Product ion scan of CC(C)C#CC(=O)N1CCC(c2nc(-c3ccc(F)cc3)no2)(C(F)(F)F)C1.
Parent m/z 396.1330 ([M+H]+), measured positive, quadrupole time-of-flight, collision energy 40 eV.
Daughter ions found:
high (>30%): m/z 67.054 95.049
mid (5-30%): m/z 65.039 146.042 163.031 166.048
